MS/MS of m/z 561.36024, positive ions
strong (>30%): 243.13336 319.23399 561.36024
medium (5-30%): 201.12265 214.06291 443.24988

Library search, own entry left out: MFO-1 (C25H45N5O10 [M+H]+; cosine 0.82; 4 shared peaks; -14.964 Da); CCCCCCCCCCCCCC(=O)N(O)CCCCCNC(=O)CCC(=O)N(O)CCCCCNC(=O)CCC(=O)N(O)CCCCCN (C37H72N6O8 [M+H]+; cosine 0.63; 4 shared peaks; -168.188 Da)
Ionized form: [M+H]+
Formula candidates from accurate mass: C25H48N6O8 (-0.7 ppm), C27H50F2N6S2 (+4.1 ppm), C36H48O5 (+5.0 ppm); 90 CHNOPSFCl formulas within 5 ppm
Which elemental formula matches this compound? C25H48N6O8
Class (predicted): Organic acids and derivatives > Carboxylic acids and derivatives > Carboxylic acid derivatives
Please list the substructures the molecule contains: amide, primary amine
Title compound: deferoxamine
Can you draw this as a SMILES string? CC(=O)N(O)CCCCCNC(=O)CCC(=O)N(O)CCCCCNC(=O)CCC(=O)N(O)CCCCCN
Give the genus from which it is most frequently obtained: Streptomyces
Instrument: Orbitrap ID-X
Energy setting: 20% (normalized)
